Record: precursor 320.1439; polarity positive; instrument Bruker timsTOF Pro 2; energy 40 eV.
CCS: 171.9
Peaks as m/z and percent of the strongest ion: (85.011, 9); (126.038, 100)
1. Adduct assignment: [M+H]+
2. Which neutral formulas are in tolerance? C21H18FNO (-1.9 ppm), C16H21N3O2S (+3.7 ppm), C13H25ClF3NS (+5.6 ppm); 43 CHNOPSFCl formulas within 10 ppm
3. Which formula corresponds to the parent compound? C16H21N3O2S
4. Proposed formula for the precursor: C16H22N3O2S+
5. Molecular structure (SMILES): Cc1nc(C(C)NC(=O)NCCOc2ccccc2C)cs1
